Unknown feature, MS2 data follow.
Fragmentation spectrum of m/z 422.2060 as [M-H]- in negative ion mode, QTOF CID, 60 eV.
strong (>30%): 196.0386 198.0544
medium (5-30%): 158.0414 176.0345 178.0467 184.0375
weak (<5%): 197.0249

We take [M-H]-, so the intact neutral weighs 422.2060 + 1.0073 = 423.2133 Da.
Searched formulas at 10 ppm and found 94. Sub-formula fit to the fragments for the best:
C22H28F3N3O2 -0.2 ppm, 100%
C20H25N9O2 +0.4 ppm, 100%
C17H26FN9O3 -2.3 ppm, 100%
The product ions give C22H28F3N3O2 and C20H25N9O2 the same support; formula: C22H28F3N3O2 (-0.2 ppm, RDBE 9).
Going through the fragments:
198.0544 C10H7F3N-, loss of C12H20N2O2
196.0386 C10H5F3N-, loss of C12H22N2O2
184.0375 C9H5F3N-, loss of C13H22N2O2
178.0467 C10H6F2N-, loss of C12H21FN2O2
158.0414 C10H5FN-, loss of C12H22F2N2O2
Product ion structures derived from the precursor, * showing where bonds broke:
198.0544 *c1cc2cc(C(F)(F)F)ccc2n1C
196.0386 *c1cc2cc(C(F)(F)F)ccc2n1C
184.0375 *c1cc2cc(C(F)(F)F)ccc2n1*
Candidate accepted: CCC(CC)C(=O)N1CCC(NC(=O)c2cc3cc(C(F)(F)F)ccc3n2C)CC1, C22H28F3N3O2.
